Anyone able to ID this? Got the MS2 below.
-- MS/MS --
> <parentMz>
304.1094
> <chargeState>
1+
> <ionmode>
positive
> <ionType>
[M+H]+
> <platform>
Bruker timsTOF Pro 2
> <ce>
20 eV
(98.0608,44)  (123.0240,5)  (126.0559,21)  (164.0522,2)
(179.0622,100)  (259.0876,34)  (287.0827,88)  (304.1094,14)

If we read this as [M+H]+, the neutral should be 304.1094 - 1.0073 = 303.1021 Da.
Of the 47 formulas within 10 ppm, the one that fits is C15H14FN3O3 (+0.7 ppm, RDBE 10).
Which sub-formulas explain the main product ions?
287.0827 C15H12FN2O3+, loss of ammonia (H3N)
259.0876 C14H12FN2O2+, loss of formamide (or NH3 + CO) (CH3NO)
179.0622 C9H8FN2O+, loss of C6H7NO2
98.0608 C5H8NO+, loss of C10H7FN2O2
Annotated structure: N1-[5-(4-fluorophenyl)-1,2-oxazol-3-yl]cyclobutane-1,2-dicarboxamide (C15H14FN3O3), NC(=O)C1CCC1C(=O)Nc1cc(-c2ccc(F)cc2)on1
